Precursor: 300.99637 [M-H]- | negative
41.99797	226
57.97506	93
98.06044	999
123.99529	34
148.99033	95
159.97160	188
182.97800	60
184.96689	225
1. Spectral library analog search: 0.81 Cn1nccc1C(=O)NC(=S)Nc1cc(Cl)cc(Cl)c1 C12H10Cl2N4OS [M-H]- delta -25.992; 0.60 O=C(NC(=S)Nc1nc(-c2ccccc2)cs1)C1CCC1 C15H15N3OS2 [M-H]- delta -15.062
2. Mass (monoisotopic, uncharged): 302.0047
3. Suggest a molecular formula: C12H12Cl2N2OS
4. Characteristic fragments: 41.99797 = cyanate
5. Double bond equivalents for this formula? 7
6. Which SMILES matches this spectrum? N(C(=O)C1CCC1)C(=S)Nc1ccc(Cl)cc1Cl
7. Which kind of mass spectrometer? Orbitrap ID-X
8. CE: NCE 60
